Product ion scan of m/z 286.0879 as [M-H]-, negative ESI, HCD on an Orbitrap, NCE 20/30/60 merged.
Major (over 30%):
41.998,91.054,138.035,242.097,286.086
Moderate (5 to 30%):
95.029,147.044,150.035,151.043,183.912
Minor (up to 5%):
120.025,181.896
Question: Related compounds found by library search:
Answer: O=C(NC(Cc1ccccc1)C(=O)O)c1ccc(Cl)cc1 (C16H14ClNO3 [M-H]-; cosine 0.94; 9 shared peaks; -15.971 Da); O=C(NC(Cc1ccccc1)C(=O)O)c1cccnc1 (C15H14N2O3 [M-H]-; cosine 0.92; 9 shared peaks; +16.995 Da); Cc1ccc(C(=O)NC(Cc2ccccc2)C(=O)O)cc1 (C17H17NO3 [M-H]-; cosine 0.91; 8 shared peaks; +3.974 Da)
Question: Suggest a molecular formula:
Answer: C16H14FNO3
Question: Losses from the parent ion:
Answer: CO2 (carbon dioxide) to 242.097
Question: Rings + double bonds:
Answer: 10
Question: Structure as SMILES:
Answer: O=C(NC(Cc1ccccc1)C(=O)O)c1ccc(F)cc1
